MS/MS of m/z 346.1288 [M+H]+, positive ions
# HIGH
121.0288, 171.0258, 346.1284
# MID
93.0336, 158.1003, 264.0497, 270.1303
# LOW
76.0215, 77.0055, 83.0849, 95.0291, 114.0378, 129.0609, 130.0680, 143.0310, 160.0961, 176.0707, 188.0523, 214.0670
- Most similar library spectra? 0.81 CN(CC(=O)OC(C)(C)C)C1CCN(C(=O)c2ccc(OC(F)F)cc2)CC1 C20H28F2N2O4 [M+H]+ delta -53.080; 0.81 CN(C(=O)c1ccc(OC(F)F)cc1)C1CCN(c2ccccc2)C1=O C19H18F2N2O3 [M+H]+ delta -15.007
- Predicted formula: C16H21F2NO3S
- Give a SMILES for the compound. CCC1(CC)CN(C(=O)c2ccc(OC(F)F)cc2)CCS1=O
- Common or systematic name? 4-[4-(difluoromethoxy)benzoyl]-2,2-diethyl-1lambda4-thiomorpholin-1-one
- MS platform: Bruker timsTOF Pro 2
- Collision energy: stepped 20/40/60 eV
- Collision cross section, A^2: 175.7
